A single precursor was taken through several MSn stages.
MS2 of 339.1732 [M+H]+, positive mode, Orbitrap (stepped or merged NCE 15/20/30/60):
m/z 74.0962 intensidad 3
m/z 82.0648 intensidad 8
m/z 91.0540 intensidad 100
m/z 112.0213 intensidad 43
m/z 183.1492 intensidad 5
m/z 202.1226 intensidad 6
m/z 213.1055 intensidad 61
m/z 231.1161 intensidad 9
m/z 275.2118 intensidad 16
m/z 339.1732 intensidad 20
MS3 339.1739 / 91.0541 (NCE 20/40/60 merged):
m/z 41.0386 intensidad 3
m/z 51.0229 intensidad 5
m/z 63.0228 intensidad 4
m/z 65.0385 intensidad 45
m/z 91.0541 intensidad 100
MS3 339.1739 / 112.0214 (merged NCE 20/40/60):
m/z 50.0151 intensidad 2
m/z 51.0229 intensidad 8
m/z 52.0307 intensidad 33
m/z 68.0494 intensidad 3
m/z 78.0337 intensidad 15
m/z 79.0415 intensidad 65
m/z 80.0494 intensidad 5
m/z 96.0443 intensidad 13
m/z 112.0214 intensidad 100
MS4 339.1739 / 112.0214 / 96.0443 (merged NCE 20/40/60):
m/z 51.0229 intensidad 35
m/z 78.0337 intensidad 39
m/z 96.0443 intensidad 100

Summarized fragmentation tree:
C17H27N2O3S+, minus C10H20N2O3S gives C7H7+
C17H27N2O3S+, minus C12H21NO3 gives C5H6NS+
Formula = C17H26N2O3S
Smiles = CCN(CC)C(=O)C1CCN(S(=O)(=O)Cc2ccccc2)CC1
